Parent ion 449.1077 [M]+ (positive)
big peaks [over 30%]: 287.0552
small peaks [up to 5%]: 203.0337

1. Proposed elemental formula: C21H21O11+
2. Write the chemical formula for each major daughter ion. 287.0552 C15H11O6+
3. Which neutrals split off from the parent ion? C6H10O5 (an anhydrohexose) to 287.0552
4. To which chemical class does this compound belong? Flavonoids / Flavonoid glycosides
5. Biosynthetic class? Shikimates and Phenylpropanoids / Flavonoids
6. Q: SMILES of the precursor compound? OCC1OC(Oc2cc3c(O)cc(O)cc3[o+]c2-c2ccc(O)c(O)c2)C(O)C(O)C1O
7. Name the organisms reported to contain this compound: Vitis vinifera, Vaccinium myrtillus and 184 more
8. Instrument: Orbitrap ID-X
9. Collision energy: 30% (normalized)
